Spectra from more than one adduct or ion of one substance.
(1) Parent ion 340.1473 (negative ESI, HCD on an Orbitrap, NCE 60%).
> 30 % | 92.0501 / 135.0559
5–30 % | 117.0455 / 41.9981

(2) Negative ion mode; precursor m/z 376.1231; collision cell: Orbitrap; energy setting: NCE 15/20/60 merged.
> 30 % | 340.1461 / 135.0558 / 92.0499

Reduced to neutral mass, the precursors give 341.1546 from 340.1473 as [M-H]-, 341.1537 from 376.1231 as [M+Cl]-.
- Which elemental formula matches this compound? C19H20FN3O2
- Main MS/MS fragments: from the [M+Cl]- precursor, 340.1461 C19H19FN3O2-, 135.0558 C7H7N2O-, 92.0499 C6H6N-
- Translate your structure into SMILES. NC(=O)c1ccc(NC(=O)N2CCCC2Cc2ccc(F)cc2)cc1
